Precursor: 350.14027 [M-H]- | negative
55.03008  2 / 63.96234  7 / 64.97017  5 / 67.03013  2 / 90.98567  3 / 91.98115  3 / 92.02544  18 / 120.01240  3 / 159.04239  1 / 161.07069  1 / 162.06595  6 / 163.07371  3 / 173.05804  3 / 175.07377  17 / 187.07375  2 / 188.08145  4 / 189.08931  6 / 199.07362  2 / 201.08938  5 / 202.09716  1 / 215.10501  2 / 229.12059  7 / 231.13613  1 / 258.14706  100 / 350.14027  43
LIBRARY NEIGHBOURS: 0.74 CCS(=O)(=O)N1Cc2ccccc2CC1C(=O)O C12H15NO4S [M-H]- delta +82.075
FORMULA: C14H21N7O2S
FRAGMENTS: 258.14706 C12H16N7-; 229.12059 C11H13N6-; 175.07377 C7H7N6-; 92.02544 C4H2N3-; 63.96234 O2S-
SMILES: Cn1c(-c2ccn[nH]2)nnc1N1CCC(N2CCCS2(=O)=O)CC1
INSTRUMENT: Orbitrap ID-X, MSn scans merged into one pseudo-MS2
COLLISION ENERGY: NCE 20/40/45/60 merged
